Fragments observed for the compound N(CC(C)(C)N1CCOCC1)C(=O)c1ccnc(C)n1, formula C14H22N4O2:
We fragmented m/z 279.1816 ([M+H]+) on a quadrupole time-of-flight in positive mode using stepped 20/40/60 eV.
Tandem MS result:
│ m/e │ Abund │
│ 66.034 │ 30 │
│ 70.065 │ 22 │
│ 88.076 │ 212 │
│ 93.045 │ 364 │
│ 106.066 │ 23 │
│ 120.056 │ 126 │
│ 133.077 │ 37 │
│ 174.103 │ 570 │
│ 192.114 │ 1000 │
│ 279.182 │ 487 │
CCS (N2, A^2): 166.2
